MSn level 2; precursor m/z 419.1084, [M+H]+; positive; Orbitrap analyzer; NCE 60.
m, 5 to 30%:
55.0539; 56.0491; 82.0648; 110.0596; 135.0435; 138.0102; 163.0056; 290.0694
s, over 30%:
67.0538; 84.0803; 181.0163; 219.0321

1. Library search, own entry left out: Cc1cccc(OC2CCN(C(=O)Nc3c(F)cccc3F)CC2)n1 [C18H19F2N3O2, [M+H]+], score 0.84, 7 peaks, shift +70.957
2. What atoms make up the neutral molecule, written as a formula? C20H17ClF2N4O2
3. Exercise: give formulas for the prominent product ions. 181.0163 C8H6ClN2O+, 84.0803 C5H10N+, 67.0538 C5H7+
4. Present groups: urea, benzene ring, piperidine, pyrimidine, aryl fluoride, aryl chloride
5. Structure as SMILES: c1(F)cc(F)ccc1NC(=O)N1CCC(n2cnc3cc(Cl)ccc3c2=O)CC1
6. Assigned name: 4-(7-CHLORO-4-OXO-3,4-DIHYDROQUINAZOLIN-3-YL)-N-(2,4-DIFLUOROPHENYL)PIPERIDINE-1-CARBOXAMIDE
